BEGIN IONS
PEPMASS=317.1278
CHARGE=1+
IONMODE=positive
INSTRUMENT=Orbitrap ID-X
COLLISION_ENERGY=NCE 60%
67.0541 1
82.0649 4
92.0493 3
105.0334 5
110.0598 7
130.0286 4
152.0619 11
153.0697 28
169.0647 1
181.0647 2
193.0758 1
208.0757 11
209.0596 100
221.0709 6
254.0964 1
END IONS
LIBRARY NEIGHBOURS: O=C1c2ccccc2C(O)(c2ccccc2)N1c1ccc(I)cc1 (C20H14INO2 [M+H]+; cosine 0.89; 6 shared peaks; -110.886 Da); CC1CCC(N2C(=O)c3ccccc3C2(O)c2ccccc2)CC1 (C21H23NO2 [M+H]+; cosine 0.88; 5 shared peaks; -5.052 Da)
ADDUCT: [M+H]+
CANDIDATE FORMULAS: C12H26ClO5P (-0.4 ppm), C11H22ClFN2O5 (+1.3 ppm), C12H26ClFN2S2 (-1.5 ppm), C20H16N2O2 (-2.1 ppm); 25 CHNOPSFCl formulas within 5 ppm
FORMULA: C20H16N2O2
FRAGMENTS: 209.0596 C14H9O2+, 153.0697 C12H9+, 152.0619 C12H8+
SMILES: c1ccc(C(=O)c2ccccc2C(=O)NCc2cccnc2)cc1
